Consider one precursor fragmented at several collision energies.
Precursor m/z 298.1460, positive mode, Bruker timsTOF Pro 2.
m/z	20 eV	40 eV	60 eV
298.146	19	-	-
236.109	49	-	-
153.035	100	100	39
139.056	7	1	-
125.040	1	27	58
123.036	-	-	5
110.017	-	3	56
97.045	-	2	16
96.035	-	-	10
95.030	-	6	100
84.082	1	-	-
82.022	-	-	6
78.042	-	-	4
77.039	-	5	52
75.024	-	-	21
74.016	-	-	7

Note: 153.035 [C8H6FO2+] is the top peak at low CE, replaced by 95.030 [C6H4F+] once the energy is high.
- Which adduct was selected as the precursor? [M+H]+
- Identify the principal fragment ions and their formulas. 236.109 C13H15FNO2+, 153.035 C8H6FO2+, 125.040 C7H6FO+, 110.017 C6H3FO+, 97.045 C6H6F+, 95.030 C6H4F+
- Molecular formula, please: C15H20FNO4
- Annotated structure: COc1cc(C(=O)N2CCC(OCCO)CC2)ccc1F
